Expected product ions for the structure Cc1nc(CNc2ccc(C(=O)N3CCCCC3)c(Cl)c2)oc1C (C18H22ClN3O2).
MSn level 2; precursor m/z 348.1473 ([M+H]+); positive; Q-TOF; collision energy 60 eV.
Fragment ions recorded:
69.035:9 [C4H5O+], 69.071:4 [C5H9+], 82.066:3 [C5H8N+], 90.034:7 [C6H4N+], 98.061:4 [C5H8NO+], 99.000:10, 110.060:86 [C6H8NO+], 126.011:23 [C6H5ClN+], 154.006:100 [C7H5ClNO+], 166.006:9 [C8H5ClNO+]
